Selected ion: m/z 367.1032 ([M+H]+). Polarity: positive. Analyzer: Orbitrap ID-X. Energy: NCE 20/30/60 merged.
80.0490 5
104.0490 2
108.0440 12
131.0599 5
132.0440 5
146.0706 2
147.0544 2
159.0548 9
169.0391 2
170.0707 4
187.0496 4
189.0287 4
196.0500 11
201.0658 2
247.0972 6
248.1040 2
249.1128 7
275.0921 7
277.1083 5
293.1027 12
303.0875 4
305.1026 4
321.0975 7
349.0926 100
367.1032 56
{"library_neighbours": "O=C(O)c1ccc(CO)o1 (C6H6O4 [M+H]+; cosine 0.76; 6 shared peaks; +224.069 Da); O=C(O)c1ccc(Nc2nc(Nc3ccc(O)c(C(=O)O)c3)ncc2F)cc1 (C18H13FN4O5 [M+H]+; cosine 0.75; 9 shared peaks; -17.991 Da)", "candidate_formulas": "C18H14N4O5 (-1.4 ppm), C12H15N8O4P (+1.5 ppm), C9H20ClFN4O8 (+1.5 ppm); 68 CHNOPSFCl formulas within 5 ppm", "formula": "C18H14N4O5", "smiles": "O=C(O)c1ccc(Nc2nccc(Nc3ccc(O)c(C(=O)O)c3)n2)cc1", "name": "5-))2-(4-Carboxyanilino)pyrimidin-4-yl(amino(-2-hydroxybenzoic acid"}
